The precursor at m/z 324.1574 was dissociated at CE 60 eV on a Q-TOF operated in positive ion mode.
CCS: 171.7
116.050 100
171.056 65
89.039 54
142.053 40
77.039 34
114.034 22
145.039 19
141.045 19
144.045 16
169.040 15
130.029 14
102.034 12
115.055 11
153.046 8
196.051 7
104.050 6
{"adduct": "[M+H]+", "candidate_formulas": "C16H17N7O (+2.1 ppm), C15H30ClNS2 (-2.2 ppm), C16H25N3S2 (+3.5 ppm), C12H22F5NO3 (-5.8 ppm), C13H23F2N3O2S (+6.9 ppm); 36 CHNOPSFCl formulas within 10 ppm", "formula": "C16H17N7O", "diagnostic_ions": "77.039 = phenyl", "groups": "amide, benzene ring, piperidine, pyrazole", "smiles": "O=C(c1ccnn1-c1ccccc1)N1CCCC(c2nnn[nH]2)C1"}
